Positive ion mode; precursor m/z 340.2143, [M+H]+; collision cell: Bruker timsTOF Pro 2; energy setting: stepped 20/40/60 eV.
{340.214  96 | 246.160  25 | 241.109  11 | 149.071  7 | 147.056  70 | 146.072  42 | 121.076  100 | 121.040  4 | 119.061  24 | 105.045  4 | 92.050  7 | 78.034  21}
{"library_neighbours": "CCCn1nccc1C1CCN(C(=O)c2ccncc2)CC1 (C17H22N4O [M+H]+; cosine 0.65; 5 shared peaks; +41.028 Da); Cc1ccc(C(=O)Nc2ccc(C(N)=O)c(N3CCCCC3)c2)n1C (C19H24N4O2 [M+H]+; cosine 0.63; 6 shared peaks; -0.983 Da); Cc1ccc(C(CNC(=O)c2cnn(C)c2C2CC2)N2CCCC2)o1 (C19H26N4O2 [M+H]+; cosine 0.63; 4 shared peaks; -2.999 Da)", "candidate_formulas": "C16H26FN5O2 (-0.1 ppm), C19H25N5O (+3.3 ppm), C15H30FNO6 (+3.9 ppm), C19H33NS2 (+4.7 ppm); 20 CHNOPSFCl formulas within 10 ppm", "formula": "C19H25N5O", "precursor_ion": "C19H26N5O+", "fragments": "246.160 C14H20N3O+, 241.109 C13H13N4O+, 147.056 C8H7N2O+, 146.072 C8H8N3+, 121.076 C7H9N2+, 119.061 C7H7N2+, 92.050 C6H6N+, 78.034 C5H4N+", "groups": "amide; pyridine; piperidine", "smiles": "CC1CCN(C(=O)c2cccnc2NCCNc2ccccn2)CC1"}
